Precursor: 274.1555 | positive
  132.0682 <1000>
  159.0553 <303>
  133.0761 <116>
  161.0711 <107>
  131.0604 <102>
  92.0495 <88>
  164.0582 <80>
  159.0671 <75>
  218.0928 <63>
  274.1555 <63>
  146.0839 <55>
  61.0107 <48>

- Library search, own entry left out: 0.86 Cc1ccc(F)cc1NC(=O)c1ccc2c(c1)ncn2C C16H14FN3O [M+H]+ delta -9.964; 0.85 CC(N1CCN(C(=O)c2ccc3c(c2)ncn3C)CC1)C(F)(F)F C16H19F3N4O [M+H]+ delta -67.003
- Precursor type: [M+H]+
- Possible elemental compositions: C7H21ClFN7O (+0.8 ppm), C10H22F3N3S (-1.6 ppm), C15H19N3O2 (+1.8 ppm), C13H24NO3P (-4.2 ppm), C10H20ClN7 (+5.0 ppm); 9 CHNOPSFCl formulas within 5 ppm
- Neutral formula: C15H19N3O2
- Major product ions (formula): 218.0928 C11H12N3O2+, 161.0711 C9H9N2O+, 159.0553 C9H7N2O+, 133.0761 C8H9N2+, 132.0682 C8H8N2+, 131.0604 C8H7N2+, 92.0495 C6H6N+
- Tentative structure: CCC1COCCN1C(=O)c1ccc2c(c1)ncn2C
- Instrument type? Orbitrap ID-X
- Collision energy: NCE 60
